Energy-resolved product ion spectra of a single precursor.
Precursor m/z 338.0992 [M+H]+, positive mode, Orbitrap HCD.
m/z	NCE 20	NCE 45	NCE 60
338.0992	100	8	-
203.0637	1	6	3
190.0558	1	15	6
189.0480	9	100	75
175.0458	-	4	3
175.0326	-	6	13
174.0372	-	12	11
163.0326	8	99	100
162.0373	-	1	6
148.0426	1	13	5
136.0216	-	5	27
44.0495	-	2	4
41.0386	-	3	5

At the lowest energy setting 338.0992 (C15H20N3O2S2+) is the base peak; at the highest, 163.0326 (C8H7N2S+) is.
Q: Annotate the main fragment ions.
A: 190.0558 C10H10N2S+, 189.0480 C10H9N2S+, 175.0326 C9H7N2S+, 174.0372 C10H8NS+, 163.0326 C8H7N2S+, 148.0426 C5H10NO2S+, 136.0216 C7H6NS+
Q: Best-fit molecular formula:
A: C15H19N3O2S2
Q: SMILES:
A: CN(CC1CN(c2nc3ccccc3s2)C1)S(=O)(=O)C1CC1
